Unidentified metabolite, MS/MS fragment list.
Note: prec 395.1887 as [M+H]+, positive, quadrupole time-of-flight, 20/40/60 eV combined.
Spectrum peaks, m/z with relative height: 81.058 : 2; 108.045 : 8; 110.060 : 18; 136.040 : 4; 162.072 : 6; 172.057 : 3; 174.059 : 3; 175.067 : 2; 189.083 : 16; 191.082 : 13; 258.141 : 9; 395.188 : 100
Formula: C22H23FN4O2
Smiles: Cn1c(C(=O)N2Cc3cnn(-c4ccc(F)cc4)c3CC(C)(C)C2)cccc1=O
